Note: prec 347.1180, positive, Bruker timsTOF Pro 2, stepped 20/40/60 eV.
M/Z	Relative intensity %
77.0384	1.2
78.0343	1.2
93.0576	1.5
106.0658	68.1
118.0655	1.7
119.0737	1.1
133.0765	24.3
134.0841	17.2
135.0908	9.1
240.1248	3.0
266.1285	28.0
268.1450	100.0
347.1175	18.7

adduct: [M+H]+
neutral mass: 346.1100
precursor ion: C16H19N4O3S+
fragments: 268.1450 C16H18N3O+; 266.1285 C16H16N3O+; 240.1248 C15H16N2O+; 135.0908 C8H11N2+; 134.0841 C8H10N2+; 133.0765 C8H9N2+; 106.0658 C7H8N+
formula: C16H18N4O3S
groups: amide, aniline nitrogen, sulfonamide, benzene ring, pyridine
smiles: C1CN(S(N)(=O)=O)c2cc(NC(=O)CCc3ccncc3)ccc21
